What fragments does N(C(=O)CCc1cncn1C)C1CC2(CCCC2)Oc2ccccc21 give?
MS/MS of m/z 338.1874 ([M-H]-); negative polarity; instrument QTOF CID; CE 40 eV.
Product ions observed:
mass=120.0462;height=1.00 "C7H6NO-"
mass=118.0293;height=0.23 "C7H4NO-"
mass=152.0845;height=0.07
mass=338.1859;height=0.04 "C20H24N3O2-"
